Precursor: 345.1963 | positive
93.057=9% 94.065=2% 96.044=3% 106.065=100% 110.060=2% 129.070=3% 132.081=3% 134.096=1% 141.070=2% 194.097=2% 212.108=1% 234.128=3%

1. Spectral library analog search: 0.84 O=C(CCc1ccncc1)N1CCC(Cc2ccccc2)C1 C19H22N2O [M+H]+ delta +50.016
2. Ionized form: [M+H]+
3. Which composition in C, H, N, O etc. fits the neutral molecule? C23H24N2O
4. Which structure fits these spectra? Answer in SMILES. CC(CCc1ccccn1)(CCc1ccccn1)C(=O)c1ccccc1
5. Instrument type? Orbitrap ID-X
6. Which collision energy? NCE 60
